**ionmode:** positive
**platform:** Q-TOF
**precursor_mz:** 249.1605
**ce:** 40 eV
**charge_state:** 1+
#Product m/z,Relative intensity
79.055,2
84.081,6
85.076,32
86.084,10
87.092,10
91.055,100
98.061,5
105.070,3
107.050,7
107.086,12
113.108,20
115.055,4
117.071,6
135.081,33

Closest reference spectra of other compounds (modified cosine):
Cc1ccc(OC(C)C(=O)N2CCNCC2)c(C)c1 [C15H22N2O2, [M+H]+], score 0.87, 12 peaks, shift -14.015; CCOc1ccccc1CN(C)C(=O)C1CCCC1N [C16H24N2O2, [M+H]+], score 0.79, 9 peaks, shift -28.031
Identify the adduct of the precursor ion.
[M+H]+
If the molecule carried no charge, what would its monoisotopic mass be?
248.1525
Determine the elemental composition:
C14H20N2O2
Major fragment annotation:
135.081 C9H11O+; 113.108 C6H13N2+; 107.086 C8H11+; 91.055 C7H7+; 85.076 C4H9N2+
Please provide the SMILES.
Cc1ccccc1OC(C)C(=O)N1CCNCC1
